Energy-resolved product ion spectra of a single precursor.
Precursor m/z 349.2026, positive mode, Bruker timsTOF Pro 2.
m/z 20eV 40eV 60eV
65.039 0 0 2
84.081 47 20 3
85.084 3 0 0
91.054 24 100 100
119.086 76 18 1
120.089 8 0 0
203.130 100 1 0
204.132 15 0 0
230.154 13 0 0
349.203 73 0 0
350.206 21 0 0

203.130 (C11H15N4+) rules the low-energy spectrum, and 91.054 (C7H7+) rules the high-energy one.
Q: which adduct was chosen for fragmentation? [M+H]+. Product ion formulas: 230.154 C15H20NO+, 203.130 C11H15N4+, 119.086 C9H11+, 91.054 C7H7+, 84.081 C5H10N+. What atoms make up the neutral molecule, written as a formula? C21H24N4O. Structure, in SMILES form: CCC(C(=O)N1CCC(Nc2ncccc2C#N)CC1)c1ccccc1.
